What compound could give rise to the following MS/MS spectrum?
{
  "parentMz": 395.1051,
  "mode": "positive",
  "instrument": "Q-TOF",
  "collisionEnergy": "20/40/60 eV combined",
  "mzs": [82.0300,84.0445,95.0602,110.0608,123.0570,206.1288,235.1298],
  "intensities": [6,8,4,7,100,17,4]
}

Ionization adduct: [M+H]+
Assigned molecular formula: C18H20Cl2N4O2
Which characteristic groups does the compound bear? amide, benzene ring, piperidine, pyrazole, aryl chloride
Which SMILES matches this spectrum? Cc1nn(C)cc1C(=O)N1CCCCC1C(=O)Nc1ccc(Cl)cc1Cl
